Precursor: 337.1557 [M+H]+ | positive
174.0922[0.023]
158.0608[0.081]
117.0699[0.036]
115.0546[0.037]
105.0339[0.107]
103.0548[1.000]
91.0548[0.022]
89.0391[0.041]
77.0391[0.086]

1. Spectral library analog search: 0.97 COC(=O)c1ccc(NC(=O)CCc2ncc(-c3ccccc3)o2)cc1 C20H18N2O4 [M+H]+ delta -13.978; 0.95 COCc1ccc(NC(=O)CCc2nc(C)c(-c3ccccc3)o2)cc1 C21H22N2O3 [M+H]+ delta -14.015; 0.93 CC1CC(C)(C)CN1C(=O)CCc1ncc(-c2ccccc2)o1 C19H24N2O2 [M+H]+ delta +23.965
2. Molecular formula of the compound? C20H20N2O3
3. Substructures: amide, methoxy, benzene ring
4. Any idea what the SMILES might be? COCc1ccc(NC(=O)CCc2ncc(-c3ccccc3)o2)cc1
5. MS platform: Bruker timsTOF Pro 2
6. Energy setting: 60 eV
7. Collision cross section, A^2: 190.9
